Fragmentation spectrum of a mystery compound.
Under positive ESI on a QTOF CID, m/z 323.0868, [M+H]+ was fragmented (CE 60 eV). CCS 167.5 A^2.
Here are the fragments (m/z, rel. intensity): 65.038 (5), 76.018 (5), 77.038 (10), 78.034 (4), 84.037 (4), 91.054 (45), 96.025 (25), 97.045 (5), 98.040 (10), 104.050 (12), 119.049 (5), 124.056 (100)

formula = C15H15FN2O3S
groups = sulfonamide, benzene ring, pyridine, aryl fluoride
smiles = CC(NS(=O)(=O)c1cccc2c1OCC2)c1ncccc1F
